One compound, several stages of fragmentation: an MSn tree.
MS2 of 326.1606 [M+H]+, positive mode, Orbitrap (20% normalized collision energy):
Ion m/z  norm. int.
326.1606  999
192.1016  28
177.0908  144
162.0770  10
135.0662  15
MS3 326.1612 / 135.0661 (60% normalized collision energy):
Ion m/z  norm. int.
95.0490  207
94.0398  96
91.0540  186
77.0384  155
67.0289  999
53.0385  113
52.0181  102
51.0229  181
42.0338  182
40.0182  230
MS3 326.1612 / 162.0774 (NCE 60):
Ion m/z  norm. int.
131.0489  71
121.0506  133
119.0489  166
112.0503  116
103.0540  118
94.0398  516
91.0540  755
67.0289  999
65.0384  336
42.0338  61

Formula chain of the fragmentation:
C17H20N5O2+, minus C11H13NO2 gives C6H7N4+
C17H20N5O2+, minus C10H12O2 gives C7H8N5+
Q: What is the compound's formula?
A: C17H19N5O2
Q: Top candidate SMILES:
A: COc1cc2c(cc1OC)CN(c1nccn3c(C)nnc13)CC2
